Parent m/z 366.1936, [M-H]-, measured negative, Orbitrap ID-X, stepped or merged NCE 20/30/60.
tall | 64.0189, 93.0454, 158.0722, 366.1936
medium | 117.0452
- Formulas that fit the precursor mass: C20H25N5O2 (+0.1 ppm), C17H34FNO2S2 (-1.7 ppm), C17H26FN5O3 (-3.0 ppm); 18 CHNOPSFCl formulas within 5 ppm
- Suggest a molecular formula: C20H25N5O2
- What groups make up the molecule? amide, pyridine, piperidine, pyrazole
- Proposed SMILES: Cc1c(C(=O)NC2CCN(C(=O)C3CC3)CC2C)cnn1-c1ccncc1
